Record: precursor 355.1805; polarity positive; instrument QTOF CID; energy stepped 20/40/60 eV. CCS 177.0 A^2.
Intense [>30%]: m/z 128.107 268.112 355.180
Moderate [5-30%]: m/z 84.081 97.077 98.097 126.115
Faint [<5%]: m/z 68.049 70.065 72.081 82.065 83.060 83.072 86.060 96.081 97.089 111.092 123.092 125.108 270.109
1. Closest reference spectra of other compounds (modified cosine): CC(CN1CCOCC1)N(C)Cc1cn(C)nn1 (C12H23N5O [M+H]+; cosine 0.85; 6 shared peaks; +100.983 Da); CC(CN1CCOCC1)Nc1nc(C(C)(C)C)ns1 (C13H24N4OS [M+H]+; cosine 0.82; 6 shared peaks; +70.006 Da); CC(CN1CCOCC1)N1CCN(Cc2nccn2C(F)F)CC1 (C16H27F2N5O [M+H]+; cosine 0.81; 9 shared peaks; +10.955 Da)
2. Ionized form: [M+H]+
3. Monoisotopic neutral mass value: 354.1726
4. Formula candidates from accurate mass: C14H20F2N8O (+1.2 ppm), C13H27FN4O4S (-1.4 ppm), C16H26N4O3S (+1.9 ppm), C12H25F2N6O2P (-3.5 ppm), C13H25ClF2N6O (-4.0 ppm); 50 CHNOPSFCl formulas within 10 ppm
5. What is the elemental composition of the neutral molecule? C16H26N4O3S
6. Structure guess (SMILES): CC(CN1CCOCC1)N1CCN(S(=O)(=O)c2cccnc2)CC1
7. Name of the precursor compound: 4-{2-[4-(pyridine-3-sulfonyl)piperazin-1-yl]propyl}morpholine
